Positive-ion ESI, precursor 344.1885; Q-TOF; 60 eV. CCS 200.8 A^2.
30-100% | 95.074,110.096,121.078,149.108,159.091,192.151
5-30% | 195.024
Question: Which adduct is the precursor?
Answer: [M+H]+
Question: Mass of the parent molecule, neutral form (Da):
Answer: 343.1808
Question: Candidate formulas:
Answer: C10H24ClF2N9 (+0.3 ppm), C18H22FN5O (+1.1 ppm), C11H27FN5O4P (+8.0 ppm); 36 CHNOPSFCl formulas within 10 ppm
Question: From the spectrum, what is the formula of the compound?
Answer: C18H22FN5O
Question: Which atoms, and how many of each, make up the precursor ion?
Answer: C18H23FN5O+
Question: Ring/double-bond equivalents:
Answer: 10
Question: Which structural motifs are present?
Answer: tertiary amine; benzene ring; piperidine; imidazole; aryl fluoride
Question: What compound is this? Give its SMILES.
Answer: n1c(NCC2CCCN(C)C2c2cncn2C)oc2ccc(F)cc12
